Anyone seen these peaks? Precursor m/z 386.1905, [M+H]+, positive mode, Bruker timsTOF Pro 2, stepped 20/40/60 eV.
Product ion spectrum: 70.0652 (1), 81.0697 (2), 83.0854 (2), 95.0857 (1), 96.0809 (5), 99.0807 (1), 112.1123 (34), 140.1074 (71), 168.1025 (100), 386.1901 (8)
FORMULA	C21H27N3O2S
SMILES	Cc1nc(-c2ccc(CCNC(=O)CN3CCCCCCC3=O)cc2)cs1
